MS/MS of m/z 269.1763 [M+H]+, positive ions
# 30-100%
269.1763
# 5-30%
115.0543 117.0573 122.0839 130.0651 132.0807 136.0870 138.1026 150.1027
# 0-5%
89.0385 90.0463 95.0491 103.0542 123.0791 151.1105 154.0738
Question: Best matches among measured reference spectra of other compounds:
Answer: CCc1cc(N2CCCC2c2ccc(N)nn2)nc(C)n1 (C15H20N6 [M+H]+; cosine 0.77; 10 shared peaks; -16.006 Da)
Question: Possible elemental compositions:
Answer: C16H20N4 (+0.8 ppm), C12H25FO5 (+1.6 ppm), C13H21FN4O (-3.4 ppm); 4 CHNOPSFCl formulas within 5 ppm
Question: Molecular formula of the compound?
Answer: C16H20N4
Question: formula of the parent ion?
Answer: C16H21N4+
Question: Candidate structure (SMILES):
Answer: CC(C)c1cc(N2CCCC2c2cccnc2)ncn1
Question: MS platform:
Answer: Orbitrap ID-X, MSn scans merged into one pseudo-MS2
Question: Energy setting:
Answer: merged NCE 20/40/45/60
